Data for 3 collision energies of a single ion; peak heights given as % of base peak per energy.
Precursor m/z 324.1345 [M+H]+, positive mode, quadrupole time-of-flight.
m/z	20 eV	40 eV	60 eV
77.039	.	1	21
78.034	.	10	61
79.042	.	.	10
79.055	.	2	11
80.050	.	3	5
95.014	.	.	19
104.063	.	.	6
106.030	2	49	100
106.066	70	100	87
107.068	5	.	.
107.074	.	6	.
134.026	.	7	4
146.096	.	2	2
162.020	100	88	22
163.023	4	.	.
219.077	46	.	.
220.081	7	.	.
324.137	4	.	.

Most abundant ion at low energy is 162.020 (C8H4NO3+); at high energy it is 106.030 (C6H4NO+).
- Provide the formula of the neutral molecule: C18H17N3O3
- Candidate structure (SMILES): CC(c1cccnc1)N(C(=O)c1ncoc1-c1ccco1)C1CC1
